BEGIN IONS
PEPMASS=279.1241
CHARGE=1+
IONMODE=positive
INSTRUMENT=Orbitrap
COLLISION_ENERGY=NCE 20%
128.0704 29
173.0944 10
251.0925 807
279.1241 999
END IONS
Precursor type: [M+H]+
State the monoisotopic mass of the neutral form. 278.1168
Which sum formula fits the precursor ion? C16H15N4O+
Which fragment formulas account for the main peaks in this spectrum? 251.0925 C14H11N4O+
Can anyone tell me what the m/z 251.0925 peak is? C14H11N4O+
What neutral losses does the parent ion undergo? C2H4 (ethylene) to 251.0925
Q: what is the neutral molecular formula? C16H14N4O
Degrees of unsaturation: 12
What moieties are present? pyridine
SMILES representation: o1nc(C2(c3ccncc3)CCC2)nc1-c1ccncc1
